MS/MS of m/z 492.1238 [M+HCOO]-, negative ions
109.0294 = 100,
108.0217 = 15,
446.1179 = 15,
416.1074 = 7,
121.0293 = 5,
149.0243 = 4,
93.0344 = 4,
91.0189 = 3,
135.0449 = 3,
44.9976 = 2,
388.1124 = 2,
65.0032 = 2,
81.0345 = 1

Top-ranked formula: C24H21N3O4S. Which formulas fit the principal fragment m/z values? 446.1179 C24H20N3O4S-, 416.1074 C23H18N3O3S-, 149.0243 C8H5O3-, 121.0293 C7H5O2-, 109.0294 C6H5O2-, 108.0217 C6H4O2-, 93.0344 C6H5O-, 91.0189 C6H3O-. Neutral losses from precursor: CH2O2 (formic acid from the adduct) to 446.1179. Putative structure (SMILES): c12ccccc1OC(C(=O)NCc1ccc3c(c1)Sc1ncccc1C(=O)N3CC)CO2. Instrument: Orbitrap ID-X, MSn scans merged into one pseudo-MS2. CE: stepped or merged NCE 15/20/40/60.
